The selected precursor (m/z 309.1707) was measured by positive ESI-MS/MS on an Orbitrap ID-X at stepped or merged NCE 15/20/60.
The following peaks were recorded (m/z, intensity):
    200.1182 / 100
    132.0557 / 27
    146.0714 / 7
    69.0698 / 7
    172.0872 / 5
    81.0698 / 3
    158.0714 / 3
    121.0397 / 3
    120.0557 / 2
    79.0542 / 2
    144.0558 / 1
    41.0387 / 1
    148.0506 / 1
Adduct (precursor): [M+H]+. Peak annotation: 200.1182 C12H14N3+, 172.0872 C10H10N3+, 146.0714 C8H8N3+, 132.0557 C7H6N3+, 69.0698 C5H9+. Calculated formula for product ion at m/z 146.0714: C8H8N3+. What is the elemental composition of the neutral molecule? C18H20N4O. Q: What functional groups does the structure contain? aniline nitrogen; nitrile; pyridine; piperidine. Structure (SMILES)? Cc1cccnc1OCC1CCN(c2cccc(C#N)n2)CC1.
